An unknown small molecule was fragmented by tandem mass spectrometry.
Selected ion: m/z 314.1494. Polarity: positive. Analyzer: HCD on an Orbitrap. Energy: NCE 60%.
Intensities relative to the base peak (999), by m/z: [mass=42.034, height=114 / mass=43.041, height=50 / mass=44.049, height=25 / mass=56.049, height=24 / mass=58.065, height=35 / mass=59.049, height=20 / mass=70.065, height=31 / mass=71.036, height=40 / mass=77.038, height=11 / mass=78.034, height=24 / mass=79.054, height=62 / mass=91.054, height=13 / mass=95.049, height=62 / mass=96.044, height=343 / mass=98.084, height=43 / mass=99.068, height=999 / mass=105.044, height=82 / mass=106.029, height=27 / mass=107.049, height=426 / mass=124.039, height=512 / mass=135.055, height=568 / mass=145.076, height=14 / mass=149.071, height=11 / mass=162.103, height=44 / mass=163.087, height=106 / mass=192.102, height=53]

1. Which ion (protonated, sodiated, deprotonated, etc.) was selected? [M+H]+
2. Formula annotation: C17H19N3O3
3. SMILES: O=C(COc1ccccc1)NCCCNC(=O)c1ccccn1
